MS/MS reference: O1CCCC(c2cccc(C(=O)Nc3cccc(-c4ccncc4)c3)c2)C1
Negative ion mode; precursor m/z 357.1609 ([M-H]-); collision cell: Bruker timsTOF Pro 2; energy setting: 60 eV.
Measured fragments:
118.0295 [8%] | 161.0980 [7%]
167.0602 [12%] | 169.0761 [8%]
170.0602 [25%] | 195.0567 [100%]
311.1196 [11%] | 357.1607 [16%]
